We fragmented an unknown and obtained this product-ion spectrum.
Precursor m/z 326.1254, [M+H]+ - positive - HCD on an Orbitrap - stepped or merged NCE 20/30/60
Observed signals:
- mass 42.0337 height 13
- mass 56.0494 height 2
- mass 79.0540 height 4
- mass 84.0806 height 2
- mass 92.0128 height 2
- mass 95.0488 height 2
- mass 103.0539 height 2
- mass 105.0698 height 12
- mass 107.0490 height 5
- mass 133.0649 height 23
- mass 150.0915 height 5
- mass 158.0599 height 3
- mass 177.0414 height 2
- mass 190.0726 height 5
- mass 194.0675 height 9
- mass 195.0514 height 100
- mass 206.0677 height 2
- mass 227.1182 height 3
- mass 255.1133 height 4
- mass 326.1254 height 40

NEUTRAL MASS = 325.1175
FRAGMENTS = 194.0675 C7H8N5O2+; 190.0726 C8H8N5O+; 150.0915 C9H12NO+; 133.0649 C9H9O+; 107.0490 C7H7O+; 105.0698 C8H9+; 79.0540 C6H7+; 42.0337 C2H4N+
FORMULA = C16H15N5O3
GROUPS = amide, benzene ring, pyrazole, pyrimidine
SMILES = n1(C)cnc2c(C(=O)N3CC(Oc4ccccc4)C3)[nH]nc2c1=O
